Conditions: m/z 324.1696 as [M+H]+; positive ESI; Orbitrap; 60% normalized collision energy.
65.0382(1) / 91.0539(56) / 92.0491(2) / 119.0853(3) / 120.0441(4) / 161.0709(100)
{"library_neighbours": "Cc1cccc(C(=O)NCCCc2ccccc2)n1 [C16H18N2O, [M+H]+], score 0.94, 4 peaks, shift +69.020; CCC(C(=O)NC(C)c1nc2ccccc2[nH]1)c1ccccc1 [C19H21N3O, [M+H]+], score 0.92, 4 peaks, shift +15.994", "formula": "C19H21N3O2", "precursor_ion": "C19H22N3O2+", "fragments": "161.0709 C9H9N2O+, 119.0853 C9H11+, 91.0539 C7H7+", "smiles": "N(Cc1cc(-c2ccco2)n(C)n1)C(=O)C(CC)c1ccccc1"}
